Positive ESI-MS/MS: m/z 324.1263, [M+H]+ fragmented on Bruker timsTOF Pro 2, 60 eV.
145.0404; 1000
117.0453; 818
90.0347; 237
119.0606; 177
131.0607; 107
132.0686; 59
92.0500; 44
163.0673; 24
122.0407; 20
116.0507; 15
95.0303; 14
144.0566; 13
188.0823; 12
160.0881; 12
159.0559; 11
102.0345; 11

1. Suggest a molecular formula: C17H14FN5O
2. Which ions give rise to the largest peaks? 145.0404 C8H5N2O+, 131.0607 C8H7N2+, 119.0606 C7H7N2+, 92.0500 C6H6N+
3. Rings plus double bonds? 13
4. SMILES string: N#Cc1c(F)cccc1NCCNC(=O)c1c[nH]c2ncccc12
